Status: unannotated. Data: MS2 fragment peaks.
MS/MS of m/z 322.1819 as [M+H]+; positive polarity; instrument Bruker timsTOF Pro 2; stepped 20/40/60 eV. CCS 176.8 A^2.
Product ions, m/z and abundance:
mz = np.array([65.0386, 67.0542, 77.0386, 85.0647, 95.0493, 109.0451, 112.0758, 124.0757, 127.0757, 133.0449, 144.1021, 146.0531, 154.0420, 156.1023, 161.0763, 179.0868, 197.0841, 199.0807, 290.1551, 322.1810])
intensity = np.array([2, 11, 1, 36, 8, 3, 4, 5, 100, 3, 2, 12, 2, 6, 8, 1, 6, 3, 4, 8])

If [M+H]+ is correct, the neutral compound is 322.1819 - 1.0073 = 321.1746 Da.
The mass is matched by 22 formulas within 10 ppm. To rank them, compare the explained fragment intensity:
C18H24FNO3 +1.9 ppm, 95%
C12H25FN5O2P +5.1 ppm, 94%
C11H21F2N7O2 +6.7 ppm, 91%
C21H23NO2 +5.4 ppm, 87%
C13H27N3O4S +7.5 ppm, 84%
Equal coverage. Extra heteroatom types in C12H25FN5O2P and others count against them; C18H24FNO3 stands (+1.9 ppm, RDBE 7).
Product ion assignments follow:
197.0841 C10H12FNO2+, loss of C8H13O
161.0763 C11H10F+, loss of C7H15NO3
156.1023 C8H14NO2+, loss of C10H11FO
146.0531 C10H7F+, loss of C8H18NO3
127.0757 C7H11O2+, loss of C11H14FNO
124.0757 C7H10NO+, loss of C11H15FO2
95.0493 C6H7O+, loss of C12H18FNO2
85.0647 C5H9O+, loss of C13H16FNO2
67.0542 C5H7+, loss of C13H18FNO3
Likely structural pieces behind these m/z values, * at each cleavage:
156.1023 *CNC(=O)C1(CCOC)CC1
127.0757 *C(=O)C1(CCOC)CC1
124.0757 *CCC1(C(=O)NC*)CC1
95.0493 *CCC1(C(*)=O)CC1
The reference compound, COCCC1(C(=O)NCC2CCOC2c2ccc(F)cc2)CC1, has the formula C18H24FNO3.
